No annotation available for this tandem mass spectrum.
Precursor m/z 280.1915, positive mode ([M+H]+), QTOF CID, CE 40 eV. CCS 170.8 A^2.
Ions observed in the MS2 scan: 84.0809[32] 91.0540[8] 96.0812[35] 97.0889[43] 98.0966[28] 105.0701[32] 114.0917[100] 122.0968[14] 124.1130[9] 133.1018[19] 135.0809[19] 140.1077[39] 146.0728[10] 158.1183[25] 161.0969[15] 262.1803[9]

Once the [M+H]+ adduct is accounted for, M = 280.1915 - 1.0073 = 279.1842 Da.
Entry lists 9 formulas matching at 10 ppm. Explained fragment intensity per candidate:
C9H25N7OS +0.3 ppm, 68%
C13H26FNO4 -1.3 ppm, 54%
C16H25NO3 +2.8 ppm, 100%
C10H26N5O2P +6.5 ppm, 79%
C9H22FN7O2 +8.3 ppm, 83%
In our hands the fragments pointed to C16H25NO3: +2.8 ppm, RDBE 5.
Fragment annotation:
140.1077 C8H14NO+, loss of C8H12O2
114.0917 C6H12NO+, loss of C10H14O2
97.0889 C6H11N+, loss of C10H15O3
96.0812 C6H10N+, loss of C10H16O3
84.0809 C5H10N+, loss of C11H16O3; tetrahydropyridinium (piperidine type)
Pieces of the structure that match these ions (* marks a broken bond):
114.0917 *CN1CCCC(O)C1
97.0889 *CN1CCCC(*)C1
96.0812 *CN1CCCC(*)C1
84.0809 *C1CCCN(*)C1
Identity: 1-[3-(3,5-dimethylphenoxy)-2-hydroxypropyl]piperidin-3-ol, C16H25NO3, structure Cc1cc(C)cc(OCC(O)CN2CCCC(O)C2)c1.
